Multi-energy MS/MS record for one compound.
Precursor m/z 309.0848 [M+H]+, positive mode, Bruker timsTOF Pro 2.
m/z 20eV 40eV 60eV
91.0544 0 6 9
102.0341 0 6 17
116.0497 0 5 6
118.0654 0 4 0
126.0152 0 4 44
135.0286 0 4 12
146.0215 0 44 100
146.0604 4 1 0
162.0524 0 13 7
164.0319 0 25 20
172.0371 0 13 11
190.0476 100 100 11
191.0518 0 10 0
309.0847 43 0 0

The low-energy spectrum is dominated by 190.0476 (C8H7F3NO+), the high-energy spectrum by 146.0215 (C6H3F3N+).
- What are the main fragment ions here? 190.0476 C8H7F3NO+; 172.0371 C8H5F3N+; 164.0319 C6H5F3NO+; 162.0524 C7H7F3N+; 146.0215 C6H3F3N+; 135.0286 C5H4F3N+; 126.0152 C6H2F2N+; 102.0341 C7H4N+
- Which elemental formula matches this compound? C15H11F3N2O2
- Inferred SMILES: N#Cc1ccc(OCCn2cc(C(F)(F)F)ccc2=O)cc1
